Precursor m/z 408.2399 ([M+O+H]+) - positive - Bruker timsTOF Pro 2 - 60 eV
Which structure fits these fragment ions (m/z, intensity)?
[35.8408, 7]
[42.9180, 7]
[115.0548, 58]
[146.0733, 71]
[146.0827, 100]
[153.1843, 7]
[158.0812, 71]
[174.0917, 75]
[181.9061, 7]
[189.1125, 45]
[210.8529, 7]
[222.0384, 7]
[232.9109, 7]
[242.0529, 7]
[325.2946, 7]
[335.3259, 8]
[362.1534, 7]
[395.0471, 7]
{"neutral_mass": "391.2372", "formula": "C23H29N5O", "smiles": "N1(C)CC(c2ccnc(N)n2)C2(C1)CN(C(=O)C1(c3ccccc3C)CCC1)C2"}
